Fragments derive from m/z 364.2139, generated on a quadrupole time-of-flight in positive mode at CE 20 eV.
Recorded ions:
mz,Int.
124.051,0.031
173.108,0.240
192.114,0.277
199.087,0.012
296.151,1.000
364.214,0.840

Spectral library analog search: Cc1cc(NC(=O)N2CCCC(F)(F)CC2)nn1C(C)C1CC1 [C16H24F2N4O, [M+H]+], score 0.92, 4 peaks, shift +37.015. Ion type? [M+H]+. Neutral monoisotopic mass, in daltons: 363.2059. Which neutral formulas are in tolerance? C18H26FN5O2 (-1.2 ppm), C21H25N5O (+2.0 ppm), C17H30FNO6 (+2.5 ppm); 31 CHNOPSFCl formulas within 10 ppm. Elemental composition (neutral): C21H25N5O. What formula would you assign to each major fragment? 296.151 C16H18N5O+; 192.114 C10H14N3O+; 173.108 C11H13N2+; 124.051 C5H6N3O+. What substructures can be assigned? nitrile; urea; benzene ring; pyrazole. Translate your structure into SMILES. Cc1cc(NC(=O)N2CCc3c(CC#N)cccc3C2)nn1C(C)C1CC1.
